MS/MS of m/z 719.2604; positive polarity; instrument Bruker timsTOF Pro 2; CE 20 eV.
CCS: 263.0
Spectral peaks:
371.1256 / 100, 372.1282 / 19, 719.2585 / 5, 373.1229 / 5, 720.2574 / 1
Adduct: [2M+Na]+
Neutral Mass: 348.1353
Formula: C17H21ClN4O2
Rdbe: 9
